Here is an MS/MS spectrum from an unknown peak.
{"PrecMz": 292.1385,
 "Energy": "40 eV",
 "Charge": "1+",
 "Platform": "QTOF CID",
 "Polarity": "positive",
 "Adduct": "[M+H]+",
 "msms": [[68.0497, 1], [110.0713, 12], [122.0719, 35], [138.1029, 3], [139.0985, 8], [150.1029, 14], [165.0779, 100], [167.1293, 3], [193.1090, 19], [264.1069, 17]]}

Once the [M+H]+ adduct is accounted for, M = 292.1385 - 1.0073 = 291.1312 Da.
Mass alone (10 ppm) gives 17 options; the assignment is C11H16F3N5O, error +1.8 ppm, RDBE 5.
Observed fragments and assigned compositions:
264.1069 C9H13F3N5O+, loss of ethylene (C2H4)
193.1090 C9H13N4O+, loss of C2H4F3N
165.0779 C7H9N4O+, loss of C4H8F3N
150.1029 C8H12N3+, loss of C3H5F3N2O
110.0713 C5H8N3+, loss of C6H9F3N2O
Give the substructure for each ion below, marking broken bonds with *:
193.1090 *C(=O)NCc1nnc(C2CCC2)n1C
150.1029 *Cc1nnc(C2CCC2)n1C
Result: 1-[(5-cyclobutyl-4-methyl-4H-1,2,4-triazol-3-yl)methyl]-3-(2,2,2-trifluoroethyl)urea | C11H16F3N5O | Cn1c(CNC(=O)NCC(F)(F)F)nnc1C1CCC1
